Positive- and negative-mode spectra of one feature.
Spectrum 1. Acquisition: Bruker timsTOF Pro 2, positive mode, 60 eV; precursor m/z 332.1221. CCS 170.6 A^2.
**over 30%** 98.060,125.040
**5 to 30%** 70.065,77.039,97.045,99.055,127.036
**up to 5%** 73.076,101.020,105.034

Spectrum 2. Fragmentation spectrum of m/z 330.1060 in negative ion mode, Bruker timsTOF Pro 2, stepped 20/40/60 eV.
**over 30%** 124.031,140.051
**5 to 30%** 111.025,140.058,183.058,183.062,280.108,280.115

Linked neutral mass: 331.1148 from 332.1221 as [M+H]+, 331.1133 from 330.1060 as [M-H]-
- Which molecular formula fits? C14H16F3N3O3
- Peak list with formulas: from the [M+H]+ precursor, 127.036 C7H5F2+; 125.040 C7H6FO+; 98.060 C5H8NO+; 97.045 C6H6F+; 70.065 C4H8N+
- Structure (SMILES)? CN1CC(NC(=O)NCc2cc(F)ccc2OC(F)F)CC1=O
- Structure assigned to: 1-{[2-(difluoromethoxy)-5-fluorophenyl]methyl}-3-[(3S)-1-methyl-5-oxopyrrolidin-3-yl]urea
